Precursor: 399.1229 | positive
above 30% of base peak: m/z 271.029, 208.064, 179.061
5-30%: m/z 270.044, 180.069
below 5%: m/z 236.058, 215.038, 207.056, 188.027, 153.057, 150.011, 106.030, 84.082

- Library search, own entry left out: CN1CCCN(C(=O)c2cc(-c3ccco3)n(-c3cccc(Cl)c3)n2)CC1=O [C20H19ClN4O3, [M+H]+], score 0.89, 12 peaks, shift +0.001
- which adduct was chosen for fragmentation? [M+H]+
- Identify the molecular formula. C20H19ClN4O3
- Give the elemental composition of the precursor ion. C20H20ClN4O3+
- Annotate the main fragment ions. 270.044 C14H9ClN3O+; 180.069 C12H8N2+; 179.061 C12H7N2+; 106.030 C6H4NO+; 84.082 C5H10N+
- Identify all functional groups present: amide, lactam, benzene ring, furan, pyrazole, aryl chloride
- Molecular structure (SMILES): CC1C(=O)NCCCN1C(=O)c1cc(-c2ccco2)n(-c2ccc(Cl)cc2)n1
- MS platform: Bruker timsTOF Pro 2
- Collision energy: 60 eV
- Collision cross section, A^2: 194.5
